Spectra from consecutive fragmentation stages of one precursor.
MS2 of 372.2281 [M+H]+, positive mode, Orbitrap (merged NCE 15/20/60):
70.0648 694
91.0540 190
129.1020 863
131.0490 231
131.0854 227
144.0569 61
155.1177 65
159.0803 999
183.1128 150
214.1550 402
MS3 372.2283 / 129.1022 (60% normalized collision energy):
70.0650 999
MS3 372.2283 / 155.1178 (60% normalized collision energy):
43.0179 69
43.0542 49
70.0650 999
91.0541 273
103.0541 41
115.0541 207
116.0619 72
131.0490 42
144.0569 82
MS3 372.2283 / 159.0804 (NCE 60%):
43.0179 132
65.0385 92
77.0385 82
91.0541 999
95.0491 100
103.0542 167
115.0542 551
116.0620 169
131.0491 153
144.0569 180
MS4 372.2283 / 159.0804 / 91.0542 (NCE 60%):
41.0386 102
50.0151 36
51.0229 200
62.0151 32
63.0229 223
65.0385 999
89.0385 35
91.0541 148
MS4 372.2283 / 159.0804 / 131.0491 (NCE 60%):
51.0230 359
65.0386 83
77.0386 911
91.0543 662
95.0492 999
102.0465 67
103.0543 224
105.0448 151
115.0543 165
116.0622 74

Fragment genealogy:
C21H30N3O3+, minus C15H17NO2 gives C6H13N2O+
C21H30N3O3+, minus C13H15NO2 gives C8H15N2O+
C21H30N3O3+, minus C10H19N3O2 gives C11H11O+, minus C4H4O gives C7H7+
C21H30N3O3+, minus C10H19N3O2 gives C11H11O+, minus C2H4 gives C9H7O+
Q: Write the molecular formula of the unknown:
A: C21H29N3O3
Q: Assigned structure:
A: CCc1oc2ccccc2c1CN(C)C(=O)C1CCCN1C(=O)NC(C)C
